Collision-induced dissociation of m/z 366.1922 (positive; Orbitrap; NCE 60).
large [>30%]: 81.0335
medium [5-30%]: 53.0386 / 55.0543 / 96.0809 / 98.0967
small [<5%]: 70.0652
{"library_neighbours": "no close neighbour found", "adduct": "[M+H]+", "formula": "C20H23N5O2", "groups": "amide; tertiary amine; pyridine; piperidine; furan; pyrazole", "smiles": "CN1CCC(N(Cc2ccco2)C(=O)c2cccc(-n3cccn3)n2)CC1"}
